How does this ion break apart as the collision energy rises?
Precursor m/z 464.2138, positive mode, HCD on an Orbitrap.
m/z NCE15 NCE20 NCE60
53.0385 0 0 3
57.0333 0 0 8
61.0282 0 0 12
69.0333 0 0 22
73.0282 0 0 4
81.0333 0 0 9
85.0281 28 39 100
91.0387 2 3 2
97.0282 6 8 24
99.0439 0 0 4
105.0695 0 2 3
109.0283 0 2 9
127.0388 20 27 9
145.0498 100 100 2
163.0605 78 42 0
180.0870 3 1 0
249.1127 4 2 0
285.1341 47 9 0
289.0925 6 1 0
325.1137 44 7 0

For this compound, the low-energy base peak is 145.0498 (C6H9O4+) and the high-energy base peak is 85.0281 (C4H5O2+).
Adduct	[M+NH4]+
Formula	C20H30O11
Class	Carbohydrates and carbohydrate conjugates
Smiles	OCC1OC(OC2C(OCCc3ccccc3)OC(CO)C(O)C2O)C(O)C(O)C1O
Name	Phenethyl sophoroside
